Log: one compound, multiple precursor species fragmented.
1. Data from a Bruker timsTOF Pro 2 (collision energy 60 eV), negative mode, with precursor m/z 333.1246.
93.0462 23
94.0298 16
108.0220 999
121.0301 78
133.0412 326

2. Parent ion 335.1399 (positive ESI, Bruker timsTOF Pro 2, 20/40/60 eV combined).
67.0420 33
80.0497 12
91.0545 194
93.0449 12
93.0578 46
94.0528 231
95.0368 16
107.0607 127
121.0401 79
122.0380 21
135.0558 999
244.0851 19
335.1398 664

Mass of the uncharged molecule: 334.1319 from 333.1246 as [M-H]-; 334.1326 from 335.1399 as [M+H]+.
Q: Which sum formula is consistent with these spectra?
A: C20H18N2O3
Q: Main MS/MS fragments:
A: from the [M+H]+ precursor, 135.0558 C7H7N2O+; 121.0401 C6H5N2O+; 107.0607 C6H7N2+; 94.0528 C5H6N2+; 91.0545 C7H7+
Q: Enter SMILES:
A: O=C(COc1ccc(OCc2ccccc2)cc1)Nc1cccnc1
